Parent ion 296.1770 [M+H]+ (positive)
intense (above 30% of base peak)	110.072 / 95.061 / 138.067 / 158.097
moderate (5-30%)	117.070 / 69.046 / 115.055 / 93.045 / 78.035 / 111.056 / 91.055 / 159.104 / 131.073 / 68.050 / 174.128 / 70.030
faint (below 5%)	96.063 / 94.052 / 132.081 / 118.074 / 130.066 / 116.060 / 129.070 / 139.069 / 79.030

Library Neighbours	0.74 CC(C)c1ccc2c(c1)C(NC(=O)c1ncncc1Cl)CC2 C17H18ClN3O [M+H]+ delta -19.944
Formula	C18H21N3O
Groups	amide, benzene ring, pyrimidine
Smiles	Cc1nccc(C(=O)NC2CCc3ccc(C(C)C)cc32)n1
Instrument	Bruker timsTOF Pro 2
Collision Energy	60 eV
